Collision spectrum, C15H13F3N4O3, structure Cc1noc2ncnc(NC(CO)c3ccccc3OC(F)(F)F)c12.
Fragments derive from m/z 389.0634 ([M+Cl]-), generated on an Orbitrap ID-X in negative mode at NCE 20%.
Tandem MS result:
353.0862 : 100 C15H12F3N4O3-, 323.0757 : 80 C14H10F3N4O2-, 84.9902 : 29 CF3O-, 161.0464 : 11 C7H5N4O-
